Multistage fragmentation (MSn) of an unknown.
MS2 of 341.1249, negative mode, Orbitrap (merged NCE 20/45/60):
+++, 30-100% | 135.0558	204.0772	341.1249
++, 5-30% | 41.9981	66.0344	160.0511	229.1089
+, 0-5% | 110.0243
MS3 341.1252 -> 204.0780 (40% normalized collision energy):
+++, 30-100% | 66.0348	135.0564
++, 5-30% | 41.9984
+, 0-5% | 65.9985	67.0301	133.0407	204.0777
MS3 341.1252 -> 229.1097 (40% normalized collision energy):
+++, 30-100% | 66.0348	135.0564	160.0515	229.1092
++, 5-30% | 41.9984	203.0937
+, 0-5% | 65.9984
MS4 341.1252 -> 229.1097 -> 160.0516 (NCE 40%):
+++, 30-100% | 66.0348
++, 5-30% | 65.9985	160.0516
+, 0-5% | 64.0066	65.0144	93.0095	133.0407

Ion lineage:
C17H17N4O4- -(C7H7NO2)-> C10H10N3O2-
C17H17N4O4- -(C5H4O3)-> C12H13N4O- -(C4H7N)-> C8H6N3O-
1. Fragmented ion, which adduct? [M-H]-
2. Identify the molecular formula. C17H18N4O4
3. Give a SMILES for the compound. N1(C(=O)c2cc(=O)[nH]c(C3CC3)n2)CCN(C(=O)c2ccoc2)CC1
